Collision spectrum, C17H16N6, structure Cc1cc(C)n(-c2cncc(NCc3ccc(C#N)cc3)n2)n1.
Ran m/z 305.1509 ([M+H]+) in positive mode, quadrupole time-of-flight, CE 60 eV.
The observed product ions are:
147.067:0.090
134.072:0.160
128.050:0.181
121.064:0.097
120.056:0.180
116.050:1.000
108.069:0.321
107.060:0.172
97.076:0.134
95.060:0.116
94.053:0.127
89.039:0.659
CCS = 184.1
